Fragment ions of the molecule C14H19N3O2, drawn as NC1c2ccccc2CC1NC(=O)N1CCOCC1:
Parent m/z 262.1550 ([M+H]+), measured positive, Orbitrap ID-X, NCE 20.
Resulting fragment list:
Intense [>30%]	245.129 [C14H17N2O2+],114.055 [C5H8NO2+]
Moderate [5-30%]	88.076 [C4H10NO+]
Faint [<5%]	70.029 [C3H4NO+]
